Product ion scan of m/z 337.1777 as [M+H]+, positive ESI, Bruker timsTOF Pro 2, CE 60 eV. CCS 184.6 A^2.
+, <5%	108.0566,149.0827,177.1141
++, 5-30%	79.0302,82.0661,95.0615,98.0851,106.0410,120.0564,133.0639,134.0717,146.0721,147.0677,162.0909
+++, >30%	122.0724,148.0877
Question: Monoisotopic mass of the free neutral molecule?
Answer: 336.1699
Question: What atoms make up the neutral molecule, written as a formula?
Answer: C18H20N6O
Question: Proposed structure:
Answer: c1ccc(-c2noc(CCN3CCN(c4cnccn4)CC3)n2)cc1
